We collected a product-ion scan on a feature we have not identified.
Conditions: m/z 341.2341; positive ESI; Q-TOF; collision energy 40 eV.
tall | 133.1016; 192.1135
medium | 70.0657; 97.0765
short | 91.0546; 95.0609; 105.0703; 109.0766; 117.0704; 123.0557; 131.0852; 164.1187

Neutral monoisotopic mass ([M+H]+): 341.2341 - 1.0073 = 340.2268 Da
At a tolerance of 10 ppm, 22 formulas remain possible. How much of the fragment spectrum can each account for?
C20H28N4O +1.5 ppm, 99%
C17H29FN4O2 -1.9 ppm, 99%
C18H33N2O2P -3.4 ppm, 77%
C17H32N4OS -8.4 ppm, 99%
Tie-break: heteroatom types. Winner C20H28N4O (+1.5 ppm, RDBE 9); runner-up C17H29FN4O2 needs more element kinds.
Main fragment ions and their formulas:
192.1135 C10H14N3O+, loss of C10H15N
133.1016 C10H13+, loss of C10H16N4O
105.0703 C8H9+, loss of C12H20N4O
97.0765 C5H9N2+, loss of C15H20N2O
70.0657 C4H8N+, loss of C16H21N3O; pyrrolinium (proline/pyrrolidine immonium)
These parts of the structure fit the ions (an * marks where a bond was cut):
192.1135 *C(=O)N1CCCC1Cc1ccnn1C
133.1016 *Cc1c(C)cc(C)cc1C
97.0765 *Cc1ccnn1C
70.0657 *C1CCCN1*
Output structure Cc1cc(C)c(CNC(=O)N2CCCC2Cc2ccnn2C)c(C)c1, formula C20H28N4O.
Other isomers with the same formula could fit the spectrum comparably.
